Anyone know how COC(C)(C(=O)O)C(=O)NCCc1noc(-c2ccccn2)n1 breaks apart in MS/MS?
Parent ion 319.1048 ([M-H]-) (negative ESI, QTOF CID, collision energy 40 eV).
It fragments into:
| m/z | rel. int. | ion |
|---|---|---|
| 102.0557 | 45 | C4H8NO2- |
| 103.0289 | 36 |  |
| 121.0409 | 127 |  |
| 146.0360 | 999 | C7H4N3O- |
| 189.0774 | 58 |  |
Ion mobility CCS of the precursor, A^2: 240.2
